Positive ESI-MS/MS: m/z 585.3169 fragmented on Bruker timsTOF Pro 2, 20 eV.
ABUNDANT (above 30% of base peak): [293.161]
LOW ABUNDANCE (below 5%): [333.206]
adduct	[2M+H]+
formula	C14H20N4O3
fragments	293.161 C14H21N4O3+
